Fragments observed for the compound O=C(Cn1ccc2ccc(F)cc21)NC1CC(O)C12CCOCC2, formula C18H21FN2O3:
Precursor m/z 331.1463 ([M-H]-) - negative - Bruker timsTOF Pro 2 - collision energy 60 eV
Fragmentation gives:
146.0418 100
134.0411 92
126.0352 76
148.0555 13
174.0366 9
128.0495 5
159.0351 4
128.0521 3
CCS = 178.6
